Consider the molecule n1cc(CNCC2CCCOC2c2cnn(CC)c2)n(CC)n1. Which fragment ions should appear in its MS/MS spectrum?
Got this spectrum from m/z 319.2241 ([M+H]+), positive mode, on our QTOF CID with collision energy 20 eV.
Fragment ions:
Strong: 139.099, 181.133
Medium: 109.077, 167.119
Weak: 111.066
Ion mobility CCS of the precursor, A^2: 195.4
